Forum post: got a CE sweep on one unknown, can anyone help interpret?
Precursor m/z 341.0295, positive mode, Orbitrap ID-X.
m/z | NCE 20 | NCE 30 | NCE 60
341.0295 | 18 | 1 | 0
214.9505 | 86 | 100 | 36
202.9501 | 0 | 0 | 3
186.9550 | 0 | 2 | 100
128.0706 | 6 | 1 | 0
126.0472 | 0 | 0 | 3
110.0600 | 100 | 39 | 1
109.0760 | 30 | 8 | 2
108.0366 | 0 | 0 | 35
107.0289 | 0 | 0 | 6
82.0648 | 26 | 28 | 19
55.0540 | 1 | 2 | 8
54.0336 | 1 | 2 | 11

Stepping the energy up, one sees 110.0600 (C6H8NO+) lose its lead to 186.9550 (C7H5BrF+).
1. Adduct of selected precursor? [M+H]+
2. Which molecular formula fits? C14H14BrFN2O2
3. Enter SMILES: CCc1nc(CNC(=O)c2cc(F)cc(Br)c2C)co1
